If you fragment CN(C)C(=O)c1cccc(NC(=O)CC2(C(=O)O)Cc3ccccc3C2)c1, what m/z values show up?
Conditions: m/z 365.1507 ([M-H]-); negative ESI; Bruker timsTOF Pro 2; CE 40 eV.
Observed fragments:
163.0880 | 100% C9H11N2O-
157.0657 | 20% C11H9O-
183.0451 | 12% C12H7O2-
321.1606 | 3% C20H21N2O2-
129.0702 | 3% C10H9-
135.0926 | 3% C8H11N2-
319.1450 | 3% C20H19N2O2-
201.0560 | 3% C12H9O3-
115.0550 | 2% C9H7-
CCS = 195.3
